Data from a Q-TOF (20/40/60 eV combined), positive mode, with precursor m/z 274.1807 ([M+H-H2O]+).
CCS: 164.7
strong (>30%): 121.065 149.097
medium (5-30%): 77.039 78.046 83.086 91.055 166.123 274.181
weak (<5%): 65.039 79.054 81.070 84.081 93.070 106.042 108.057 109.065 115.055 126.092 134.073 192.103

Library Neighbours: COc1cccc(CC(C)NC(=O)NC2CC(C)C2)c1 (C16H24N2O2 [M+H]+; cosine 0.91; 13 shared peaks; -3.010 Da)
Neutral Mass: 291.1834
Formula: C17H25NO3
Precursor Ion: C17H24NO2+
Smiles: COc1cccc(CC(C)NC(=O)CC2(O)CCCC2)c1
Name: 2-(1-hydroxycyclopentyl)-N-[1-(3-methoxyphenyl)propan-2-yl]acetamide
